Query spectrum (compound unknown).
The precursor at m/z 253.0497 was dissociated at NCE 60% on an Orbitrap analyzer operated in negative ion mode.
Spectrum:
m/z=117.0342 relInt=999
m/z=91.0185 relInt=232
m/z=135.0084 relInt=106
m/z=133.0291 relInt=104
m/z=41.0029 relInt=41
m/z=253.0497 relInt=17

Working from [M-H]-: M = 253.0497 + 1.0073 = 254.0570 Da.
Candidates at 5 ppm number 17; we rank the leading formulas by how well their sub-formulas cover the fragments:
C10H11ClN4O2 -0.3 ppm, 100%
C9H11N4O3P +0.4 ppm, 100%
C15H10O4 -3.7 ppm, 100%
Fragment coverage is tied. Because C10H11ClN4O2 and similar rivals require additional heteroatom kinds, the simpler C15H10O4 is chosen (-3.7 ppm; RDBE 11).
Going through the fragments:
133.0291 C8H5O2-, loss of C7H4O2
117.0342 C8H5O-, loss of C7H4O3
91.0185 C6H3O-, loss of C9H6O3
Portions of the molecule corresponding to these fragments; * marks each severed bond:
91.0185 *c1ccc(O)cc1
What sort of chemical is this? Flavonoids / Flavones
We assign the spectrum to 4',5-Dihydroxyflavone, formula C15H10O4, SMILES O=c1cc(-c2ccc(O)cc2)oc2cccc(O)c12.
